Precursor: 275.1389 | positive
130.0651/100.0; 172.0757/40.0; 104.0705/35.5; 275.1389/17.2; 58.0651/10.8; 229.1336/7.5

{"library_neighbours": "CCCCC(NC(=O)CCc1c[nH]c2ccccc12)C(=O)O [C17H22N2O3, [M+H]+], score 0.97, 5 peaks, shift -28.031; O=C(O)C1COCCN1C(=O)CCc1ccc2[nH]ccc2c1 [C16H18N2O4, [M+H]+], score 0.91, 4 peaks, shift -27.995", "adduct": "[M+H]+", "candidate_formulas": "C15H18N2O3 (-0.4 ppm), C11H22F3O2P (+2.5 ppm), C10H21F3N2OS (-3.8 ppm); 11 CHNOPSFCl formulas within 5 ppm", "formula": "C15H18N2O3", "precursor_ion": "C15H19N2O3+", "groups": "carboxylic acid, amide, benzene ring, indole", "smiles": "O=C(O)C(CC)NC(=O)CCc1c[nH]c2ccccc12", "instrument": "Orbitrap ID-X", "collision_energy": "15% (normalized)"}
